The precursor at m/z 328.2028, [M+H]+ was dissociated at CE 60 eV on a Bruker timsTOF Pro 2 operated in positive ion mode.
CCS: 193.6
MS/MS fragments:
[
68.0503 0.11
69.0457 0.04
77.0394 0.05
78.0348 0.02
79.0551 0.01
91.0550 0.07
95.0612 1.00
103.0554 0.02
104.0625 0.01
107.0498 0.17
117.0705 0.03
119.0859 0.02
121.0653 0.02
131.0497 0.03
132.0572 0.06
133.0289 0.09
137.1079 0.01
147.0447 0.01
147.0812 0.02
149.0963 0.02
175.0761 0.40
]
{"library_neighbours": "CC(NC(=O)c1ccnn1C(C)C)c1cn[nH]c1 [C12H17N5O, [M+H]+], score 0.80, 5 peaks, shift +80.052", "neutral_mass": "327.1947", "formula": "C19H25N3O2", "diagnostic_ions": "77.0394 = phenyl", "smiles": "CC(NC(=O)c1ccc2c(c1)C(C)(C)CO2)c1cnn(C(C)C)c1"}
